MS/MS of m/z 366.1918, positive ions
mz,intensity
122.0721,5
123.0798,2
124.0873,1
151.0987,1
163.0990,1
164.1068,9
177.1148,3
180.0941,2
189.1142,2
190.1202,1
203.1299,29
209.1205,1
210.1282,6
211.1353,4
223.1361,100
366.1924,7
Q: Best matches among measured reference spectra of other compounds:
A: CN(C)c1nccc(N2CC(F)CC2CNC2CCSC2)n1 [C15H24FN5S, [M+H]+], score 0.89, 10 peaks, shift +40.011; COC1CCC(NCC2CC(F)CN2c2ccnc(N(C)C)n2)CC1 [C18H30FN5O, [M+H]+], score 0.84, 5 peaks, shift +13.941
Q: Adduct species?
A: [M+H]+
Q: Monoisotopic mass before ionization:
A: 365.1839
Q: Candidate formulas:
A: C17H27ClF3N3 (-0.1 ppm), C15H23F4N5O (+1.8 ppm), C14H28ClN5O4 (+4.2 ppm), C14H29Cl2N7 (-4.5 ppm), C13H25F2N7OS (+9.8 ppm); 41 CHNOPSFCl formulas within 10 ppm
Q: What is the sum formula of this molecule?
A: C15H23F4N5O
Q: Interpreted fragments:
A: 211.1353 C10H16FN4+
Q: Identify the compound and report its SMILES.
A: CN(CC1CC(F)CN1c1ccnc(N(C)C)n1)CC(O)C(F)(F)F
Q: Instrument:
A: Bruker timsTOF Pro 2
Q: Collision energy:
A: 40 eV
Q: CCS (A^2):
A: 177.5
